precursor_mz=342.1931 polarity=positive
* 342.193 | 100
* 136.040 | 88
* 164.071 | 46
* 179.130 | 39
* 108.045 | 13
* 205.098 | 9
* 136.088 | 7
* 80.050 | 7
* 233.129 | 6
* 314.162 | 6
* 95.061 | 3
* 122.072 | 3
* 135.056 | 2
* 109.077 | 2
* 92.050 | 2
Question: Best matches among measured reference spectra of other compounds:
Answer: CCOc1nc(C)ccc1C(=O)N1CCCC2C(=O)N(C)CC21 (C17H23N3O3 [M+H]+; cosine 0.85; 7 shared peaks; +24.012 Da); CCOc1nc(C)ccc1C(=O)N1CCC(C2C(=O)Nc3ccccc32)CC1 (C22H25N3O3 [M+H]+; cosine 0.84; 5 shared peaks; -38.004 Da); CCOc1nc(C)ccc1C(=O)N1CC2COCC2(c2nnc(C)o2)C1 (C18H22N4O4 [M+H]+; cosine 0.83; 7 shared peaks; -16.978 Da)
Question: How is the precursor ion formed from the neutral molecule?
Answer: [M+H]+
Question: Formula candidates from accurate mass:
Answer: C9H25FN9O2P (+1.6 ppm), C18H23N5O2 (+1.9 ppm), C14H31NO6S (-4.1 ppm), C15H24F5N3 (-9.4 ppm); 33 CHNOPSFCl formulas within 10 ppm
Question: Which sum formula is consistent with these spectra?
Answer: C18H23N5O2
Question: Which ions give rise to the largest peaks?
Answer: 179.130 C9H15N4+, 164.071 C9H10NO2+, 136.040 C7H6NO2+
Question: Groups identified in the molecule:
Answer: amide, pyridine, piperazine, pyrimidine
Question: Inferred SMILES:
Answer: CCOc1nc(C)ccc1C(=O)N1CCN(c2ccnc(C)n2)CC1
Question: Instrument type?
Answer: Bruker timsTOF Pro 2
Question: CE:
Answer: 20/40/60 eV combined
Question: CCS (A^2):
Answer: 190.4
